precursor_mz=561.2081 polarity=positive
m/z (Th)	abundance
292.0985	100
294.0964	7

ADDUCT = [2M+Na]+
FORMULA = C13H19NO3S
FRAGMENTS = 292.0985 C13H19NNaO3S+
INSTRUMENT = Bruker timsTOF Pro 2
COLLISION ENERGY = 20 eV
CCS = 239.9
